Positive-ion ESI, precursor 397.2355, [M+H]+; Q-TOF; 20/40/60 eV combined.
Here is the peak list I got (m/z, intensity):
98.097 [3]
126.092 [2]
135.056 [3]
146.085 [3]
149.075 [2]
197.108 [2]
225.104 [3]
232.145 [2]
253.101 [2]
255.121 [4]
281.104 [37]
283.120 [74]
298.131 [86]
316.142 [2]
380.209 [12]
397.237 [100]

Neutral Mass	396.2274
Precursor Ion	C21H29N6O2+
Fragments	380.209 C21H26N5O2+, 298.131 C15H16N5O2+, 283.120 C15H15N4O2+, 281.104 C15H13N4O2+, 98.097 C6H12N+
Neutral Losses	H3N (ammonia) to 380.209
Formula	C21H28N6O2
Rdbe	11
Groups	amide, aniline nitrogen, pyridine, piperidine, pyrazole
Smiles	CC1CCN(C(=O)c2ccc(N3CCCC(c4cc(C(N)=O)[nH]n4)C3)nc2)CC1
